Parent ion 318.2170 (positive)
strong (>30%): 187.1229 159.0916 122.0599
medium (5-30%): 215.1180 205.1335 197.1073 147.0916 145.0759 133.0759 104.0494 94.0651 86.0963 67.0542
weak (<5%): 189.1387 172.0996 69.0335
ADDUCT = [M+H]+
FORMULA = C18H27N3O2
PRECURSOR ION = C18H28N3O2+
SMILES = CC(O)c1cccc(N2CCC(C(=O)N3CCCCC3)CC2)n1
INSTRUMENT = Orbitrap ID-X
COLLISION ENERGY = 60% (normalized)
